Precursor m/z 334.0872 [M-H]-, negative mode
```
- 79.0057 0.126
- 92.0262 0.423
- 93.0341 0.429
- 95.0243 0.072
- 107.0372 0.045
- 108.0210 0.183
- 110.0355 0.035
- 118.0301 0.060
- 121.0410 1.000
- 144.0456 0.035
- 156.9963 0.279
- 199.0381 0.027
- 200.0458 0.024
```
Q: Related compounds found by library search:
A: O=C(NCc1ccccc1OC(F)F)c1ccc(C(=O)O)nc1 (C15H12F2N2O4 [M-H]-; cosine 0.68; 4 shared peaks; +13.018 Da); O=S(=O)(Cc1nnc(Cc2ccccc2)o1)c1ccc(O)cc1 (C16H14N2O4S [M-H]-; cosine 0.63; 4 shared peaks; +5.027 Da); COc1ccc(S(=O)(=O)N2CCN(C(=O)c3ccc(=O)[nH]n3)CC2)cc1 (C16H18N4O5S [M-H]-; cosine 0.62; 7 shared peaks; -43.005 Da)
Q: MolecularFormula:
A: C15H17N3O4S
Q: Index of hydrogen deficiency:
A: 9
Q: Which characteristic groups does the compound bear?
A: sulfonamide, benzene ring
Q: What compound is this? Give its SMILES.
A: O=S(=O)(Nc1ccc(O)nn1)c1ccc(OC2CCCC2)cc1
Q: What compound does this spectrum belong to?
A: 4-(cyclopentyloxy)-N-(6-hydroxypyridazin-3-yl)benzene-1-sulfonamide
Q: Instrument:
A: Bruker timsTOF Pro 2
Q: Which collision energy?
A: 60 eV
Q: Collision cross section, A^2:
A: 184.4
